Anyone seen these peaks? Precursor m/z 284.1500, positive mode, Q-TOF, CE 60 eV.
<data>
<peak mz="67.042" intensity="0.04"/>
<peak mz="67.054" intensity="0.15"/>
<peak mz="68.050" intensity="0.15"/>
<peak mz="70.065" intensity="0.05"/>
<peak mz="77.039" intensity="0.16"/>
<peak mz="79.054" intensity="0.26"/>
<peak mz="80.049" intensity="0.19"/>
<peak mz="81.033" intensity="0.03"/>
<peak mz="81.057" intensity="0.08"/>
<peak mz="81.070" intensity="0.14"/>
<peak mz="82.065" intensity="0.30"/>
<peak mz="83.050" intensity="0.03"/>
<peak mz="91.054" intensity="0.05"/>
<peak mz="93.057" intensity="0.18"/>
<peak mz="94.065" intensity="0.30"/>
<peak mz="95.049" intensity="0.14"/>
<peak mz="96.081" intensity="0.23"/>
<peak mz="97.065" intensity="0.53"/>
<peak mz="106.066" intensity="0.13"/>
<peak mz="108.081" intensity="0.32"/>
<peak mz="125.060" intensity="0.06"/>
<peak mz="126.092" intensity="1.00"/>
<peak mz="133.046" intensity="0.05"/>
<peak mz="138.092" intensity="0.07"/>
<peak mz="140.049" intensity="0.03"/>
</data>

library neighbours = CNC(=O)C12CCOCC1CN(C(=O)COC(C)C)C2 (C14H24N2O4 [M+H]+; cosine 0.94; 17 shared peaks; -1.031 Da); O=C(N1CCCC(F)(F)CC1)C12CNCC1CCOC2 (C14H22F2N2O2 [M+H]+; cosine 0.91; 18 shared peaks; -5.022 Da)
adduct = [M+H]+
neutral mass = 283.1420
candidate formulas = C15H25NS2 (-0.4 ppm), C10H17F4N5 (+2.5 ppm), C14H21NO5 (+2.7 ppm), C7H19ClFN9 (-3.1 ppm), C11H25NO5S (-9.3 ppm); 15 CHNOPSFCl formulas within 10 ppm
formula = C14H21NO5
fragments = 126.092 C7H12NO+, 108.081 C7H10N+, 97.065 C6H9O+
smiles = O=C(COCC1CC1)N1CC2COCCC2(C(=O)O)C1
